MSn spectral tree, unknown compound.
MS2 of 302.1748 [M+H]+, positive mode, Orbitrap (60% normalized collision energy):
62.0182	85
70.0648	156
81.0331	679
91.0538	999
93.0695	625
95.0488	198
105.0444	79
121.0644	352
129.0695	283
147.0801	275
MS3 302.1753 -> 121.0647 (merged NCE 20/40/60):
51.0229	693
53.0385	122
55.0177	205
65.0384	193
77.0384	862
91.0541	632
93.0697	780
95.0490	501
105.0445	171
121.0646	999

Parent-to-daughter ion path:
C18H24NO3+ -(C10H15NO2)-> C8H9O+
{"formula": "C18H23NO3", "smiles": "CC(O)(CNC(=O)CCCc1ccccc1)Cc1ccco1"}
